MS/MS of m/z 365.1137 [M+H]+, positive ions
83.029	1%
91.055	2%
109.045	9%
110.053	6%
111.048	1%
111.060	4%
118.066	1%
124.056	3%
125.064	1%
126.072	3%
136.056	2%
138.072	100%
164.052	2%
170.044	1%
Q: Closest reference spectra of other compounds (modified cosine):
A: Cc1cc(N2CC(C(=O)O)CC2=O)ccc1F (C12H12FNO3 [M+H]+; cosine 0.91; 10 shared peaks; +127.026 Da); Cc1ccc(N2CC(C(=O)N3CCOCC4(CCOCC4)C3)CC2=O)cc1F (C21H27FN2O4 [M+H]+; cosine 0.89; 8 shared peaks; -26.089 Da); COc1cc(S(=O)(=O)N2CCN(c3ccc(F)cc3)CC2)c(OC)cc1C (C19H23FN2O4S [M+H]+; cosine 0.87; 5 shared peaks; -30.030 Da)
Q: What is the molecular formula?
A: C18H18F2N2O2S
Q: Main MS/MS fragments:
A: 138.072 C8H9FN+, 111.060 C7H8F+, 110.053 C7H7F+, 109.045 C7H6F+
Q: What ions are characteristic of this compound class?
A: 109.045 = fluorobenzyl
Q: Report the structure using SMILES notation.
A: C(=O)(CSCC(=O)Nc1ccc(C)c(F)c1)Nc1ccc(C)c(F)c1
Q: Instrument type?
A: Bruker timsTOF Pro 2
Q: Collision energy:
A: 60 eV
Q: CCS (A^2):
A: 191.8
